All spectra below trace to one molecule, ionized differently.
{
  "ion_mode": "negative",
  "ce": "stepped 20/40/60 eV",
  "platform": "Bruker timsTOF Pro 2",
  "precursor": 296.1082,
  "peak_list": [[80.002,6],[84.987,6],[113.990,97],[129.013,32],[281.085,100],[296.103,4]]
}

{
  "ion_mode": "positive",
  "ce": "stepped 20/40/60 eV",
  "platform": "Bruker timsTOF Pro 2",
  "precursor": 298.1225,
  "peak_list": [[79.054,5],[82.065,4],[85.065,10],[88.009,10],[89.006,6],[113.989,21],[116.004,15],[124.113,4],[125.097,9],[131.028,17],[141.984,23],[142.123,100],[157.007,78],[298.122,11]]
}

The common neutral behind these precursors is 297.1155 from 296.1082 as [M-H]-, 297.1152 from 298.1225 as [M+H]+.
FORMULA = C13H19N3O3S
FRAGMENTS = from the [M+H]+ precursor, 157.007 C5H5N2O2S+; 142.123 C8H16NO+; 141.984 C4H2N2O2S+; 131.028 C4H7N2OS+; 113.989 C3H2N2OS+
SMILES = COc1cnc(NC(=O)NC2(C3CCCCO3)CC2)s1
